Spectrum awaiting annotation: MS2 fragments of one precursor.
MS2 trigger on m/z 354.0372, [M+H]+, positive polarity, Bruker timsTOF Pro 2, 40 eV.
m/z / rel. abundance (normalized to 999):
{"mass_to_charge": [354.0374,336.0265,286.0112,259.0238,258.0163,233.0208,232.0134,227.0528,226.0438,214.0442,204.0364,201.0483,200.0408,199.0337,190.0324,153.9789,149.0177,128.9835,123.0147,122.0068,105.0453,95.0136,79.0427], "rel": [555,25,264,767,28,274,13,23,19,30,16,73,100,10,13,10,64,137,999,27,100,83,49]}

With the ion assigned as [M+H]+, the free molecule has mass 354.0372 - 1.0073 = 353.0299.
Taking C17H11N3O2S2 from the 132 candidates at 10 ppm (+1.9 ppm error, RDBE 14).
Reading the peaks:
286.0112 C13H8N3OS2+, loss of C4H4O
233.0208 C11H9N2S2+, loss of C6H3NO2
149.0177 C7H5N2S+, loss of C10H7NO2S
95.0136 C5H3O2+, loss of C12H9N3S2
79.0427 C5H5N+, loss of C12H7N2O2S2
The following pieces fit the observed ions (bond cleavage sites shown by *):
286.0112 *C(=O)Nc1sc(-c2cccnc2)nc1-c1cccs1
95.0136 *C(=O)c1ccco1
79.0427 *c1cccnc1
Formula C17H11N3O2S2 - structure O=C(Nc1sc(-c2cccnc2)nc1-c1cccs1)c1ccco1.
